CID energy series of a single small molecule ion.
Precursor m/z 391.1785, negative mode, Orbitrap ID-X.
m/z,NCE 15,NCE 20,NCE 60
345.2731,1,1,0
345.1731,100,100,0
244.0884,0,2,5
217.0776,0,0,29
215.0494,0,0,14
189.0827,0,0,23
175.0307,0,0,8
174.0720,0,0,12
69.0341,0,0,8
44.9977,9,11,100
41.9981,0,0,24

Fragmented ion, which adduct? [M+HCOO]-
Q: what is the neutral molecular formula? C18H23FN4O2
Elucidated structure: CCCc1c(NC(=O)N2CCC(O)CC2)cnn1-c1cccc(F)c1
